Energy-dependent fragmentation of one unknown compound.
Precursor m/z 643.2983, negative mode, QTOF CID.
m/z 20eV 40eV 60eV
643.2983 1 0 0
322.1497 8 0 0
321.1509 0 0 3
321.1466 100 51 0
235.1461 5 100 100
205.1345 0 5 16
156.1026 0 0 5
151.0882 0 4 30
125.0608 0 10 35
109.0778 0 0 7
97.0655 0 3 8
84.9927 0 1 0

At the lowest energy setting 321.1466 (C16H21N2O5-) is the base peak; at the highest, 235.1461 (C13H19N2O2-) is.
- Ionization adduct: [2M-H]-
- Fragmentation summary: 321.1466 C16H21N2O5-, 235.1461 C13H19N2O2-, 205.1345 C12H17N2O-, 151.0882 C8H11N2O-, 125.0608 C7H9O2-
- Predicted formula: C16H22N2O5
- Inferred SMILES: O=C(O)c1cc(C2CCN(C(=O)CC3CCCCO3)CC2)no1
